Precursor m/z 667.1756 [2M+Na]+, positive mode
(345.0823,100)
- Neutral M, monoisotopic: 322.0929
- So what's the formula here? C16H13F3N2O2
- Which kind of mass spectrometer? Bruker timsTOF Pro 2
- Which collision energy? 20/40 eV combined
- CCS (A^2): 230.1
